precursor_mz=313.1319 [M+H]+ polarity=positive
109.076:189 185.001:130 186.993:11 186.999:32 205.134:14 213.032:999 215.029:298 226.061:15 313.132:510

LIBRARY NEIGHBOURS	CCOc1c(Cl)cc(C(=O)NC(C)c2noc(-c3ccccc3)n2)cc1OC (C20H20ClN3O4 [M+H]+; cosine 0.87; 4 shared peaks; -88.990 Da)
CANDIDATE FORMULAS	C15H21ClN2O3 (+1.8 ppm), C13H20N4O3S (-3.2 ppm), C11H14F2N8O (-4.0 ppm); 41 CHNOPSFCl formulas within 10 ppm
FORMULA	C15H21ClN2O3
RDBE	6
SMILES	CCOc1c(Cl)cc(C(=O)N2CCC(CN)C2)cc1OC
INSTRUMENT	Bruker timsTOF Pro 2
COLLISION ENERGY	20 eV
CCS	179.0
